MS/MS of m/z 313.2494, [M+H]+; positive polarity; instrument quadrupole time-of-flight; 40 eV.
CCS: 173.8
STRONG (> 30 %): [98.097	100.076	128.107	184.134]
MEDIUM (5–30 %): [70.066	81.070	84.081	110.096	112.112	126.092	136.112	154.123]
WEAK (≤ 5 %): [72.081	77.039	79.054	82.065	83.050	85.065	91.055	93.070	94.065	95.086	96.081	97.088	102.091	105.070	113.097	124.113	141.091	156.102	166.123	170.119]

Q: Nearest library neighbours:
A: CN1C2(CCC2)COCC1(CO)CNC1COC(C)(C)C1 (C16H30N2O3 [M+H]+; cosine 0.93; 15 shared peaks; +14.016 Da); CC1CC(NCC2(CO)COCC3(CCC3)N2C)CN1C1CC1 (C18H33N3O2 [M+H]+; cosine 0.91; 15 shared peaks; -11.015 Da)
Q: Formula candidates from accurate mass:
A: C17H32N2O3 (+2.7 ppm), C15H29FN6 (-5.3 ppm), C17H32F4 (-6.1 ppm), C10H29FN8O2 (+7.6 ppm); 5 CHNOPSFCl formulas within 10 ppm
Q: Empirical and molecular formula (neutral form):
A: C17H32N2O3
Q: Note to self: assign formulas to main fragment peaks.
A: 184.134 C10H18NO2+; 128.107 C7H14NO+; 112.112 C7H14N+; 100.076 C5H10NO+; 98.097 C6H12N+
Q: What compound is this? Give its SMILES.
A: COC1(C(C)NCC2(CO)COCC3(CCC3)N2C)CCC1
